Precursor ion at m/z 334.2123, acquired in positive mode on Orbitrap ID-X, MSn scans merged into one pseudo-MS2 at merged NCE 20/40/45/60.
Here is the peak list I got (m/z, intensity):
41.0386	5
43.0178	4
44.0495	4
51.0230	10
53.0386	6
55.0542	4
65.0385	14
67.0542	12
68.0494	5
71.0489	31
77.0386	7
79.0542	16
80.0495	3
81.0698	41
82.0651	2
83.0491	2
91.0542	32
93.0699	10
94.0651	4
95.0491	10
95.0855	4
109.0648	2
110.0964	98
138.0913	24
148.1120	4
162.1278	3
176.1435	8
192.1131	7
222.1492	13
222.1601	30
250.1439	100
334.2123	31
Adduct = [M+H]+
Neutral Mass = 333.2052
Formula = C18H27N3O3
Fragments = 110.0964 C7H12N+, 91.0542 C7H7+, 81.0698 C6H9+
Groups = carboxylic acid; tertiary amine; pyrrolidine
Smiles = CC(C)c1noc(C23CCCC2CN(CC2(CC(=O)O)CC2)C3)n1
